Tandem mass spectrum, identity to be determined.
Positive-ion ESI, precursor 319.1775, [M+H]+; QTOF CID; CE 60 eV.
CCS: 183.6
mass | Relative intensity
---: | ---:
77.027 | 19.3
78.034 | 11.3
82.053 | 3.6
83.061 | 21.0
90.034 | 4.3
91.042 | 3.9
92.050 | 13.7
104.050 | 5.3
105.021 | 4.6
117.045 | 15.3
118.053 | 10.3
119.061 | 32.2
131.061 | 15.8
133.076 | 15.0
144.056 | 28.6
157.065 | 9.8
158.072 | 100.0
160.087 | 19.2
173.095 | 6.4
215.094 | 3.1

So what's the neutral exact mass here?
318.1692
PRECURSOR_FORMULA:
C16H23N4O3+
Peak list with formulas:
160.087 C9H10N3+; 158.072 C9H8N3+; 144.056 C8H6N3+; 133.076 C8H9N2+; 131.061 C8H7N2+; 83.061 C4H7N2+; 78.034 C5H4N+; 77.027 C5H3N+
Note: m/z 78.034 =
C5H4N+
Precursor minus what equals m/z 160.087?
C7H13NO3
Deduce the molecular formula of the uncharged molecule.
C16H22N4O3
What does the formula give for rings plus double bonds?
8
Functional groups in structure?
amide; methoxy; pyridine; imidazole
Structure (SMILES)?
COCCN(CCOC)C(=O)c1cc(-n2ccnc2C)ccn1
What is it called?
N,N-bis(2-methoxyethyl)-4-(2-methyl-1H-imidazol-1-yl)pyridine-2-carboxamide
